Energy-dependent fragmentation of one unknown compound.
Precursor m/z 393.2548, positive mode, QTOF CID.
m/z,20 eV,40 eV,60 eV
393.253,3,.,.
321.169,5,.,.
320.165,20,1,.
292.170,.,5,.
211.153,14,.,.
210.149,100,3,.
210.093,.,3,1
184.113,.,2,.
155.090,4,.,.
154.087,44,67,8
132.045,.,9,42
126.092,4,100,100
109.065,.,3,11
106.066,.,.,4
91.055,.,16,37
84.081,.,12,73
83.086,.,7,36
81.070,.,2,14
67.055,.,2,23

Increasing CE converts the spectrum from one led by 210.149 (C12H20NO2+) to one led by 126.092 (C7H12NO+).
ADDUCT	[M+H]+
FRAGMENTS	320.165 C21H22NO2+; 210.149 C12H20NO2+; 154.087 C8H12NO2+; 132.045 C8H6NO+; 126.092 C7H12NO+; 109.065 C7H9O+; 91.055 C7H7+; 84.081 C5H10N+
FORMULA	C25H32N2O2
SMILES	CC(C)(C)NC(=O)CC1(C(=O)Nc2ccccc2Cc2ccccc2)CCCC1
